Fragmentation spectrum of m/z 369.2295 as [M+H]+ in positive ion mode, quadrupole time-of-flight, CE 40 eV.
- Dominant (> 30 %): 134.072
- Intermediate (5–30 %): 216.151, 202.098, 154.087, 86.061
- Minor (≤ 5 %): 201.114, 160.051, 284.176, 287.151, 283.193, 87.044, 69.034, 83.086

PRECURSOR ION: C21H29N4O2+
FRAGMENTS: 216.151 C13H18N3+, 202.098 C11H12N3O+, 154.087 C8H12NO2+, 134.072 C7H8N3+, 86.061 C4H8NO+
FORMULA: C21H28N4O2
RDBE: 10
SMILES: O=C(CCCNC(=O)C1CC1)Nc1nc2ccccc2n1C1CCCCC1
